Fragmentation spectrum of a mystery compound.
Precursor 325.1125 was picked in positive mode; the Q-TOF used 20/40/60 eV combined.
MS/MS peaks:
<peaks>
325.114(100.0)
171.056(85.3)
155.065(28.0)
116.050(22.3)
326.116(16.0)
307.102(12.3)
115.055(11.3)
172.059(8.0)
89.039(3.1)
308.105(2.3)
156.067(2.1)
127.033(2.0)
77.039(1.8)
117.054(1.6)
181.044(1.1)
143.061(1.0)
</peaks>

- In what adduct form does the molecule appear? [M+H]+
- Losses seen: H2O (water) to 307.102
- Assigned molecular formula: C17H16N4OS
- SMILES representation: O=C(Nc1nc2c(s1)CCCC2)c1cc(-c2ccccc2)[nH]n1
